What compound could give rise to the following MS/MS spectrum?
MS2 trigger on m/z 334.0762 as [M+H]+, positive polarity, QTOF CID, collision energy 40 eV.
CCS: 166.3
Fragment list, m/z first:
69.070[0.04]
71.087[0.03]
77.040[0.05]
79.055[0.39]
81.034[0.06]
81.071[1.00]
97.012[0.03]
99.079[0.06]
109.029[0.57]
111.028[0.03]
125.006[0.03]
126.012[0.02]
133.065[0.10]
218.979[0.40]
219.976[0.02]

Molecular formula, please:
C13H19NO5S2
Please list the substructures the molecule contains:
sulfone; sulfonamide; benzene ring
Give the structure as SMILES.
CS(=O)(=O)c1ccccc1S(=O)(=O)NC1CCCOCC1
Which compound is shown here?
2-methanesulfonyl-N-(oxepan-4-yl)benzene-1-sulfonamide
